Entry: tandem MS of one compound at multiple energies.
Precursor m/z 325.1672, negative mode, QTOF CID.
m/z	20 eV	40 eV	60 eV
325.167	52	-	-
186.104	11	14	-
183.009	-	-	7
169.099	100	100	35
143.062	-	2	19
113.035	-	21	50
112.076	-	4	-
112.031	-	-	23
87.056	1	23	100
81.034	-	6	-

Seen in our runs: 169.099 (C8H13N2O2-) tops the low-energy scan, 87.056 (C3H7N2O-) tops the high-energy scan.
Q: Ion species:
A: [M-H]-
Q: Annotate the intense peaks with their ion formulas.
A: 186.104 C11H12N3-; 169.099 C8H13N2O2-; 143.062 C9H7N2-; 113.035 C4H5N2O2-; 87.056 C3H7N2O-
Q: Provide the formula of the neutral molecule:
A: C18H22N4O2
Q: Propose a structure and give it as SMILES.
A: CN(Cc1cc(-c2ccccc2)[nH]n1)C(=O)CN1CCCCC1=O
Q: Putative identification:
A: N-methyl-2-(2-oxopiperidin-1-yl)-N-[(5-phenyl-1H-pyrazol-3-yl)methyl]acetamide
